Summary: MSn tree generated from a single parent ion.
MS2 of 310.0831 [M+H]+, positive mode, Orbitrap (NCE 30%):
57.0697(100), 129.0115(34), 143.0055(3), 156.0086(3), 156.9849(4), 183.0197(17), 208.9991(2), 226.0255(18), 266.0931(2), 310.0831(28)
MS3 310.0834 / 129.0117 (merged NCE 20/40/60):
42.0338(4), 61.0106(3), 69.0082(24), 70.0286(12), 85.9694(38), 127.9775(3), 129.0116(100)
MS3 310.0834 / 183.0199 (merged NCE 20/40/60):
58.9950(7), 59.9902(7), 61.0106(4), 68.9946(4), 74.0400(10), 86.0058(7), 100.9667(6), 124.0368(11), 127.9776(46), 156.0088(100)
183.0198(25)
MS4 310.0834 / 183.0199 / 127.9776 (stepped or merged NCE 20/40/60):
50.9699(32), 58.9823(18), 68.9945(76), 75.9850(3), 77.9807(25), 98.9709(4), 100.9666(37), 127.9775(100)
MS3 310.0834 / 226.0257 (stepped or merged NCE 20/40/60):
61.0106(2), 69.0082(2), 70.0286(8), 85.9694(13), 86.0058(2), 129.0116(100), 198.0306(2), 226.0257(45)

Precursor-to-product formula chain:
C11H15F3N3O2S+, minus C7H10F3NO gives C4H5N2OS+
C11H15F3N3O2S+, minus C6H9NO2 gives C5H6F3N2S+, minus C3H5N gives C2HF3NS+
C11H15F3N3O2S+, minus C5H8O gives C6H7F3N3OS+
Question: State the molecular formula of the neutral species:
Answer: C11H14F3N3O2S
Question: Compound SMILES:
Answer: CC(C)(C)C(=O)NC1(C(F)(F)F)N=C2SCCN2C1=O
Question: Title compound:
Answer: 2,2-dimethyl-N-[5-oxo-6-(trifluoromethyl)-2,3,5,6-tetrahydroimidazo[2,1-b][1,3]thiazol-6-yl]propanamide
